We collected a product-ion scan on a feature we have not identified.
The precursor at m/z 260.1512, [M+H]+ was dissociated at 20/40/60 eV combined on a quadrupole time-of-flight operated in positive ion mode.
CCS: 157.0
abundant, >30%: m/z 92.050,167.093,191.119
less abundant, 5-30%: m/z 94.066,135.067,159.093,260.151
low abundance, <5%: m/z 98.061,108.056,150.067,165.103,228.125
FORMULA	C13H17N5O
GROUPS	methoxy, tertiary amine, pyridine, pyrrolidine
SMILES	COC1CC(c2ncn[nH]2)N(Cc2cccnc2)C1
